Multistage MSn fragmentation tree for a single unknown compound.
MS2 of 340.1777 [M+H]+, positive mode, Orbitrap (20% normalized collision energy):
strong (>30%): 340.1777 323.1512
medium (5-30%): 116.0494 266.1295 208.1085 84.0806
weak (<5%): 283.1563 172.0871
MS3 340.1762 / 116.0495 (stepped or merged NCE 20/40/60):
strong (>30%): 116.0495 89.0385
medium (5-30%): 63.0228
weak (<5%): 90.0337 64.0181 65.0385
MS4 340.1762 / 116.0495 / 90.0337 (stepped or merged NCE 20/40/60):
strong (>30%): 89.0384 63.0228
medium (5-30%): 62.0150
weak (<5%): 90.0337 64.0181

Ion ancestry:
C18H22N5O2+, minus C10H16N4O2 gives C8H6N+, minus C2H2 gives C6H4N+
Q: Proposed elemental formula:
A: C18H21N5O2
Q: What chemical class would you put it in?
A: Benzenoids > Benzene and substituted derivatives > Benzonitriles
Q: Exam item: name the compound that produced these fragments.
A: Alogliptin
Q: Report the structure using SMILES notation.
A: Cn1c(=O)cc(N2CCCC(N)C2)n(Cc2ccccc2C#N)c1=O
